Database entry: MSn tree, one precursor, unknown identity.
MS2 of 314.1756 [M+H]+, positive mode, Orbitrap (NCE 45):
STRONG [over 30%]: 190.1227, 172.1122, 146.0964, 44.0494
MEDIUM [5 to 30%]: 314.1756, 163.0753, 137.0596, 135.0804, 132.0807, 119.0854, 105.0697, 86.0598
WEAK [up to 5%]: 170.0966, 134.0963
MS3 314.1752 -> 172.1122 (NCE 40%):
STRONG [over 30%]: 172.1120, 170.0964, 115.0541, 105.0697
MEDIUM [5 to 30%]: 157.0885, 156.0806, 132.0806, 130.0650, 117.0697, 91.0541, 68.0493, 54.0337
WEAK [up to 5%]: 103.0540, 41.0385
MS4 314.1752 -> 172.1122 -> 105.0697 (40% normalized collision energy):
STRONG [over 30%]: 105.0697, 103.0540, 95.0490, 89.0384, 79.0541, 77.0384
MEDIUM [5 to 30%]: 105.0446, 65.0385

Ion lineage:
C19H24NO3+ -(C7H10O3)-> C12H14N+ -(C4H5N)-> C8H9+
Which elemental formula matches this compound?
C19H23NO3
Deduced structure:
c1(OCC(O)CN2CCc3ccccc3C2)cccc(OC)c1
